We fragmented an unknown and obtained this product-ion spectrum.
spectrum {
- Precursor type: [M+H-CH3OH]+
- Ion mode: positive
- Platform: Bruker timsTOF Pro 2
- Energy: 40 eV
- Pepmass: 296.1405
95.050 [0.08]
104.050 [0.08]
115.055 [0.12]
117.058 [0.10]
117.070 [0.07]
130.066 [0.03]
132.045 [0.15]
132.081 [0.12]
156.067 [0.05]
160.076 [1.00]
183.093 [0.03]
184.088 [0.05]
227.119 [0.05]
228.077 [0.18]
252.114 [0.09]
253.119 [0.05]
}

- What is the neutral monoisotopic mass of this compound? 327.1583
- Formula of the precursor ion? C17H18N3O2+
- Any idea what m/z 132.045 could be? C8H6NO+
- Single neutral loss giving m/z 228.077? C5H8
- Proposed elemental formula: C18H21N3O3
- Compound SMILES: N1(c2cccc(-c3noc(C(C)(OC)C4CC4)n3)c2)CCCC1=O
